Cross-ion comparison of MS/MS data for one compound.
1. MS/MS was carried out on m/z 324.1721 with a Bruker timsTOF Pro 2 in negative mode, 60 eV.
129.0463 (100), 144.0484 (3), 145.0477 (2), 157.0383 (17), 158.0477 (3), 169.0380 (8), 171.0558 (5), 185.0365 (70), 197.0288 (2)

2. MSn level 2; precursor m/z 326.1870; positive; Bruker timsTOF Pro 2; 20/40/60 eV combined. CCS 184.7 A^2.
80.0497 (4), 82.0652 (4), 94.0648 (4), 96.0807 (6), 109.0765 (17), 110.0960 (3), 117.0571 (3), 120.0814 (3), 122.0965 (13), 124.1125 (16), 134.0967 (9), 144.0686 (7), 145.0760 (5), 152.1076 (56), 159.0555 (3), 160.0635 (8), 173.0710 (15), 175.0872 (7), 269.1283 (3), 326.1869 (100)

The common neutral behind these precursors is 325.1794 from 324.1721 as [M-H]-; 325.1797 from 326.1870 as [M+H]+.
Formula: C19H23N3O2
Fragments: from the [M+H]+ precursor, 173.0710 C10H9N2O+; 152.1076 C9H14NO+; 124.1125 C8H14N+; 122.0965 C8H12N+; 109.0765 C6H9N2+
Smiles: COc1ccc(NC(=O)C2CCN(C3CC3)CC2)c2cccnc12
